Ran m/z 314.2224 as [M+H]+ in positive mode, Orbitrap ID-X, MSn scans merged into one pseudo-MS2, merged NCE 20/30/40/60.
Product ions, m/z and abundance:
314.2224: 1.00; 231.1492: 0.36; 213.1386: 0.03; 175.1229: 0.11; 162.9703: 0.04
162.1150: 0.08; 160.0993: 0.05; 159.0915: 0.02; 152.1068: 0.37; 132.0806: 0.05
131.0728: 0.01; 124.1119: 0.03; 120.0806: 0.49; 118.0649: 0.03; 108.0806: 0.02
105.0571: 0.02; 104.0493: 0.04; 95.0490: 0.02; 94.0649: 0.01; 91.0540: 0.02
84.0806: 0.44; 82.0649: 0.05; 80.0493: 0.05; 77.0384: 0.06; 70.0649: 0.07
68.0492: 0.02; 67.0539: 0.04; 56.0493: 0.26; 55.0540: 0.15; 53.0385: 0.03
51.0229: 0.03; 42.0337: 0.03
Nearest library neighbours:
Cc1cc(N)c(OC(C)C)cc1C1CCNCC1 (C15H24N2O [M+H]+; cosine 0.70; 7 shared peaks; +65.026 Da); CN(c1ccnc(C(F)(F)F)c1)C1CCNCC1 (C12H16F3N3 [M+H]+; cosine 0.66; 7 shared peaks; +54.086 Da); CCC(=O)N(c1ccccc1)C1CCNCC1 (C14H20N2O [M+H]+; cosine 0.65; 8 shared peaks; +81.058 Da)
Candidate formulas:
C19H27N3O (-0.9 ppm), C11H29ClFN7 (-1.8 ppm), C14H27F4N3 (+3.2 ppm), C12H24FN9 (+4.0 ppm); 6 CHNOPSFCl formulas within 5 ppm
Neutral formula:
C19H27N3O
Main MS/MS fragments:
231.1492 C14H19N2O+; 152.1068 C9H14NO+; 120.0806 C8H10N+; 84.0806 C5H10N+; 56.0493 C3H6N+
Any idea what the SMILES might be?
C(#CCN1CCN(c2ccccc2)CC1)COC1CCNCC1
What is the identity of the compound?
1-phenyl-4-[4-(piperidin-4-yloxy)but-2-yn-1-yl]piperazine
